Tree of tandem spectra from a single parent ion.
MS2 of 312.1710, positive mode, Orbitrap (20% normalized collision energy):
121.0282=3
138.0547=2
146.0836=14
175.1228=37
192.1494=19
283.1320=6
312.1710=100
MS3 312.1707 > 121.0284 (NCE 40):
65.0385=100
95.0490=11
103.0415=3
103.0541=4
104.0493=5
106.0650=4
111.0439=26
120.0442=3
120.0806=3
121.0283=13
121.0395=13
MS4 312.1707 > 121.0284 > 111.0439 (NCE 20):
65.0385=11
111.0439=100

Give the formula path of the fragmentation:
C18H22N3O2+ -(C11H17N3)-> C7H5O2+
1. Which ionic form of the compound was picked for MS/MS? [M+H]+
2. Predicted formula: C18H21N3O2
3. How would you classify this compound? Benzoic acids and derivatives
4. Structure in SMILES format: CCN(CC)c1ccc(C=NNC(=O)c2ccc(O)cc2)cc1
